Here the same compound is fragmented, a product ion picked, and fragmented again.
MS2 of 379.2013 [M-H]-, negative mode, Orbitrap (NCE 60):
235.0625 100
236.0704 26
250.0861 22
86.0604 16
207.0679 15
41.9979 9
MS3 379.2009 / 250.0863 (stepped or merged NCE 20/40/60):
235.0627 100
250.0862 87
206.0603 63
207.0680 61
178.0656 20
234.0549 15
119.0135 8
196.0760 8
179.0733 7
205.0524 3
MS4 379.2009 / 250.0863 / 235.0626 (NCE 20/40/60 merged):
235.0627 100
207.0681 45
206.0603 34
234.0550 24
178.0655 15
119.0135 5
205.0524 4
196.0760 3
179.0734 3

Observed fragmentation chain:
C23H27N2O3-, minus C7H15NO gives C16H12NO2-, minus CH3 gives C15H9NO2-
Q: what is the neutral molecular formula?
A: C23H28N2O3
Q: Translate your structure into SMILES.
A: CCCC(=O)NCC(c1ccc(OCC)c(OC)c1)c1c[nH]c2ccccc12
